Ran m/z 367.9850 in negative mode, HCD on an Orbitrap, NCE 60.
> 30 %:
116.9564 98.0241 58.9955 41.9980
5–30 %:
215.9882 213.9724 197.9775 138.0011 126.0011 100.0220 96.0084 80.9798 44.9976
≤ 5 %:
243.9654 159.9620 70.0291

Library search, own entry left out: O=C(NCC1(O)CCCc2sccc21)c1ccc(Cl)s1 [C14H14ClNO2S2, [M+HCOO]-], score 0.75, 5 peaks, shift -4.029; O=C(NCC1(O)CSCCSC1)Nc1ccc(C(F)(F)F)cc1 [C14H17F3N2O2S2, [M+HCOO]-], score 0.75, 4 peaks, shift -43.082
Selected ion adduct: [M+HCOO]-
Suggest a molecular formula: C11H14ClNO2S3
Label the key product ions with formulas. 116.9564 C4H2ClS-, 58.9955 C2H3S-, 41.9980 CNO-
Hallmark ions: 41.9980 = cyanate
Structure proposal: O=C(NCC1(O)CSCCSC1)c1ccc(Cl)s1
